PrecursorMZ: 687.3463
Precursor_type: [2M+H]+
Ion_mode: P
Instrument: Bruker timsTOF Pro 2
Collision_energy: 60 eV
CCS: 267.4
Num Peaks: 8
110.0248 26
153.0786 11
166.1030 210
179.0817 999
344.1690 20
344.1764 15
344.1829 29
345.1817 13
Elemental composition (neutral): C19H22FN3O2. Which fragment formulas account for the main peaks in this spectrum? 179.0817 C9H11N2O2+, 166.1030 C10H13FN+. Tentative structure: O=c1[nH]c(C(C)C)nc(C)c1C(=O)N1CCC(c2ccc(F)cc2)C1.
